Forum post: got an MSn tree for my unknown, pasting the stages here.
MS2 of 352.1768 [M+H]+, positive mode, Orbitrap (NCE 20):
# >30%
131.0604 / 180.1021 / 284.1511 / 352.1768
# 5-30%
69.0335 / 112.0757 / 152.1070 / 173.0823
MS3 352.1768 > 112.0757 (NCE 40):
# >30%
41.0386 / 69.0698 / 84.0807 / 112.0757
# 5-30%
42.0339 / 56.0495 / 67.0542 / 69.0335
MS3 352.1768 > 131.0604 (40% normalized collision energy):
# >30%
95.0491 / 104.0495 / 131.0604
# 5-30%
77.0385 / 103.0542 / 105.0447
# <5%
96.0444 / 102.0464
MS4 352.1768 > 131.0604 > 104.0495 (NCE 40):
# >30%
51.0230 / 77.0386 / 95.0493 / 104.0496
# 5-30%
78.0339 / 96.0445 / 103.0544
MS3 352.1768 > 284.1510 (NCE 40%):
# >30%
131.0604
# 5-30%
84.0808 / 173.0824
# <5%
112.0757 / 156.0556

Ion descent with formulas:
C19H22N5O2+ -(C13H12N4O)-> C6H10NO+
C19H22N5O2+ -(C11H15N3O2)-> C8H7N2+ -(CHN)-> C7H6N+
C19H22N5O2+ -(C4H4O)-> C15H18N5O+
Q: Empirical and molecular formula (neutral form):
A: C19H21N5O2
Q: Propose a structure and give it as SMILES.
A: C1(C(=O)N2CCCC(c3nc(Cc4ccc5[nH]ncc5c4)no3)C2)CC1
